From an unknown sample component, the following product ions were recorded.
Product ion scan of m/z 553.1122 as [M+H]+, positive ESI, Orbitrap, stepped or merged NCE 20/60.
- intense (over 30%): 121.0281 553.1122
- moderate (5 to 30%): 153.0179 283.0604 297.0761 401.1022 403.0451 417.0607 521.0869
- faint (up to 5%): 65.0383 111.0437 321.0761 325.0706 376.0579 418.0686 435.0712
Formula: C31H20O10
Smiles: COc1ccc(-c2cc(=O)c3c(O)cc(O)cc3o2)cc1-c1c(O)cc(O)c2c(=O)cc(-c3ccc(O)cc3)oc12
Name: Bilobetin
